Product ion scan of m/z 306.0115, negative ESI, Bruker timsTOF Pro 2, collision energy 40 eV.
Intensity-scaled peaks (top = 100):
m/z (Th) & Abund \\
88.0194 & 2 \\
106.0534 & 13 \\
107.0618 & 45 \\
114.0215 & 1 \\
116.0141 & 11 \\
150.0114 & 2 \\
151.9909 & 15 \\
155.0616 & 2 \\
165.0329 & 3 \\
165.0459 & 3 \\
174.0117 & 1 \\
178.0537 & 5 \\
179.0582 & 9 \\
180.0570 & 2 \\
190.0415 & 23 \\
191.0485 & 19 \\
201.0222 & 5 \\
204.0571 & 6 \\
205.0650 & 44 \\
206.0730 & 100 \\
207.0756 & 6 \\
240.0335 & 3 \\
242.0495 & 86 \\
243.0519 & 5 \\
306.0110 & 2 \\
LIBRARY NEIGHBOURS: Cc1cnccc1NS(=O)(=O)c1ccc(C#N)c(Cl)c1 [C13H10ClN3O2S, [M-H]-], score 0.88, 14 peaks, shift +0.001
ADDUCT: [M-H]-
CANDIDATE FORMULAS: C13H10ClN3O2S (+1.8 ppm), C14H2F5N3 (+6.2 ppm), C9H14N3O3PS2 (-8.6 ppm); 69 CHNOPSFCl formulas within 10 ppm
FORMULA: C13H10ClN3O2S
FRAGMENTS: 107.0618 C6H7N2-, 106.0534 C6H6N2-
GROUPS: nitrile; sulfonamide; benzene ring; pyridine; aryl chloride
NAME: 3-chloro-4-cyano-N-(2-methylpyridin-4-yl)benzene-1-sulfonamide
SMILES: Cc1cc(NS(=O)(=O)c2ccc(C#N)c(Cl)c2)ccn1
